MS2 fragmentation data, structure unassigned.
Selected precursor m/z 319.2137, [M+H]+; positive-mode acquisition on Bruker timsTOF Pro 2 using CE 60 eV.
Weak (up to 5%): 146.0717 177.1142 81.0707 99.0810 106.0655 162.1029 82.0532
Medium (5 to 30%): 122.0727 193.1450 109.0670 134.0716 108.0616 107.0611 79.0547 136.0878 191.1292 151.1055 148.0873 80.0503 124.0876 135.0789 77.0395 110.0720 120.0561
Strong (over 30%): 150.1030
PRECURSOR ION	C17H27N4O2+
FRAGMENTS	193.1450 C10H17N4+, 150.1030 C8H12N3+, 134.0716 C7H8N3+, 122.0727 C6H8N3+, 109.0670 C7H9O+
FORMULA	C17H26N4O2
SMILES	c1(C2CC2)cc(N2CCN(C(=O)C3CCCOC3C)CC2)[nH]n1
